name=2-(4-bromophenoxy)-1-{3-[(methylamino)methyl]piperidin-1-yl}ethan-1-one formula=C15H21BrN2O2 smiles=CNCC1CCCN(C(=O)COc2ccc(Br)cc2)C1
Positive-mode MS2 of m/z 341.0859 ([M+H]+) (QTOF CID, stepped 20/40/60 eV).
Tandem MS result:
Ion m/z|Height|annotation
78.047|3|C6H6+
82.066|4|C5H8N+
96.081|3|C6H10N+
112.077|5|C6H10NO+
127.100|6|C7H13NO+
154.950|16|C6H4Br+
156.965|5|C6H6Br+
184.960|17|C7H6BrO+
228.003|4|C9H11BrNO+
282.050|3|C13H17BrNO+
310.044|14|C14H17BrNO2+
341.087|100|C15H22BrN2O2+
